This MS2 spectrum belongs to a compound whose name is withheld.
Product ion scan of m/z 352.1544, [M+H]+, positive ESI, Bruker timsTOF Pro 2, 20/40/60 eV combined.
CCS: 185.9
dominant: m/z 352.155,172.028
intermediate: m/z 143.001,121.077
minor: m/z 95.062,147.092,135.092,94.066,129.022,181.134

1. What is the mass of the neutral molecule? 351.1462
2. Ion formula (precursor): C16H23ClN5O2+
3. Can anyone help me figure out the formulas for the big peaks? 172.028 C6H7ClN3O+; 147.092 C9H11N2+; 143.001 C5H4ClN2O+; 121.077 C7H9N2+; 95.062 C5H7N2+
4. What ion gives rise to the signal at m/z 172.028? C6H7ClN3O+
5. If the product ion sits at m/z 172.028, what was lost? C10H16N2O
6. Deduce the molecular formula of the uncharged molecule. C16H22ClN5O2
7. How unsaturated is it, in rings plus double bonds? 8
8. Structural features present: methoxy; aniline nitrogen; pyrrolidine; pyrazole; pyrimidine; aryl chloride
9. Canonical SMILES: CCOCC1CN(c2nc(OC)ncc2Cl)CC1c1cnn(C)c1
